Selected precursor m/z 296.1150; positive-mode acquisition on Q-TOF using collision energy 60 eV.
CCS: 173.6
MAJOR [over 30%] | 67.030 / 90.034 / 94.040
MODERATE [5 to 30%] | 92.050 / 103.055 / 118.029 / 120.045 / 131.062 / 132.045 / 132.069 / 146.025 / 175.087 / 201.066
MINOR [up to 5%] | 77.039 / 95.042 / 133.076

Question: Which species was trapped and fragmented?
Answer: [M+H]+
Question: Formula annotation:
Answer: C15H13N5O2
Question: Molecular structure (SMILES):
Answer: Cc1cnc(-c2cccc(NC(=O)c3nccnc3N)c2)o1
